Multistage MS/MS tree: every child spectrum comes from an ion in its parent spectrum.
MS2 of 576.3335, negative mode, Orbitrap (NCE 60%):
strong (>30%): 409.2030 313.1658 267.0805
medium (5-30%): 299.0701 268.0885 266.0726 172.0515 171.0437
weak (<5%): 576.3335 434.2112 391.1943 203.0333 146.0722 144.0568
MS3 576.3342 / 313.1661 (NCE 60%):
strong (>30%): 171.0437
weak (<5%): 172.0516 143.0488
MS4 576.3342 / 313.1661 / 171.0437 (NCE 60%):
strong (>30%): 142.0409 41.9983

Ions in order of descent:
C33H43FN5O3-, minus C16H22FNO gives C17H21N4O2-
Q: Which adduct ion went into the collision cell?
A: [M-H]-
Q: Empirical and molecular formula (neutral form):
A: C33H44FN5O3
Q: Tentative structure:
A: CC(C)NC(=O)C1CCC(n2c(NC(=O)c3ccc(F)cc3)nc3ccc(CN4CCC(C(C)(C)O)CC4)cc32)CC1
Q: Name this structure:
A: Belizatinib
